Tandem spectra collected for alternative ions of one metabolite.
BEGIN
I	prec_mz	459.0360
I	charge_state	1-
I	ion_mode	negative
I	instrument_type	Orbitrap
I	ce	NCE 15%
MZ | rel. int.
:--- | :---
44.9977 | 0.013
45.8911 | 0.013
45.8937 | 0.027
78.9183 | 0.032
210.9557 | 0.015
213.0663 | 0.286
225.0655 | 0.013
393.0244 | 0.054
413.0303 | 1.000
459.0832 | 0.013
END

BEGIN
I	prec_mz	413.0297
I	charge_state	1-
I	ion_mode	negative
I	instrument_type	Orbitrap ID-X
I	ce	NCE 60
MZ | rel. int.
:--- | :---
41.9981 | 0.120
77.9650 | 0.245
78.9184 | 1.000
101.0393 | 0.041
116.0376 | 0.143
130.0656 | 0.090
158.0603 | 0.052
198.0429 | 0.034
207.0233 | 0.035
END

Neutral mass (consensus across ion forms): 414.0378 from 459.0360 as [M+HCOO]-, 414.0370 from 413.0297 as [M-H]-
1. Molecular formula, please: C20H16BrFN2O2
2. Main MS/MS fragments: from the [M+HCOO]- precursor, 413.0303 C20H15BrFN2O2-; 393.0244 C20H14BrN2O2-; 213.0663 C12H9N2O2-; 78.9183 Br-
3. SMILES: C1(c2ccc(Br)c(F)c2)CC1NC(=O)c1cn(C)c(=O)c2ccccc12
